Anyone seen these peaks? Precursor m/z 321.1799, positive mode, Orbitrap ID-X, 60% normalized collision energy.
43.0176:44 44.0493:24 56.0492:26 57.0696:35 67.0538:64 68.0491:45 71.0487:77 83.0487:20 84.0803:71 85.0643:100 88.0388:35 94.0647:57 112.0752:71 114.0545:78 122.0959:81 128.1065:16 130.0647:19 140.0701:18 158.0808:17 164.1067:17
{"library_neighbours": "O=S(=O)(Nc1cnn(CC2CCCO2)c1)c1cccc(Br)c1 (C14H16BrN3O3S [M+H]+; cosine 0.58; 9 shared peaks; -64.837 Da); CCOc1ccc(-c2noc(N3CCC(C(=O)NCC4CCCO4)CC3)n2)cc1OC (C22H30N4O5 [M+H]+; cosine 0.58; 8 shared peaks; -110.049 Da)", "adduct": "[M+H]+", "neutral_mass": "320.1736", "candidate_formulas": "C18H25FN2S (+1.2 ppm), C10H21FN8O3 (+1.7 ppm), C17H24N2O4 (-3.1 ppm), C17H30ClFS (-4.5 ppm); 12 CHNOPSFCl formulas within 5 ppm", "formula": "C17H24N2O4", "precursor_ion": "C17H25N2O4+", "diagnostic_ions": "57.0696 = butyl cation", "rdbe": "7", "smiles": "CCc1ccccc1NC(=O)CC(NCC1CCCO1)C(=O)O", "name": "4-(2-ethylanilino)-4-oxo-2-(oxolan-2-ylmethylamino)butanoic acid"}
